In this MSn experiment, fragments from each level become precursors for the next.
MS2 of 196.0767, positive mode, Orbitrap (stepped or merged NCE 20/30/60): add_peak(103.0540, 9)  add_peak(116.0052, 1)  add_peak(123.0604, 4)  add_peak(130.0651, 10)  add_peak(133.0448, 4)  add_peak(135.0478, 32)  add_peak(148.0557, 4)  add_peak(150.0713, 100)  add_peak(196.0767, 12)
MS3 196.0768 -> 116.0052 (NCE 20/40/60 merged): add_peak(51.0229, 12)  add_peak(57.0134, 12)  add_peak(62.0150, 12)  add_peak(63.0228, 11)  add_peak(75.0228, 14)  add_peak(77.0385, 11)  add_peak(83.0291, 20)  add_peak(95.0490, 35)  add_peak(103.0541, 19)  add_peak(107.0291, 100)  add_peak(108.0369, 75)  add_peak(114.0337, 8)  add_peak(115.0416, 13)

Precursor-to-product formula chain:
C10H11FNO2+ -(C2H10NO2)-> C8HF+
adduct	[M+H]+
formula	C10H10FNO2
smiles	O=C(O)C1CCNc2cc(F)ccc21
